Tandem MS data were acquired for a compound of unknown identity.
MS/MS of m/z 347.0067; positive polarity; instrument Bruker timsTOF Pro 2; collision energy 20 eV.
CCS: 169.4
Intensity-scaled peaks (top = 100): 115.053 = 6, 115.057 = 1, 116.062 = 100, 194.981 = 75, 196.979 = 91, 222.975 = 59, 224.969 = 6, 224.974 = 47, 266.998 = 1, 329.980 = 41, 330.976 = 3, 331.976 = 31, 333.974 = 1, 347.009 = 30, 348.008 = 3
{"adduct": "[M+H]+", "neutral_losses": "H3N (ammonia) to 329.980", "formula": "C12H15BrN2O3S", "rdbe": "6", "smiles": "NS(=O)(=O)CCNC(=O)C1(c2ccc(Br)cc2)CC1"}
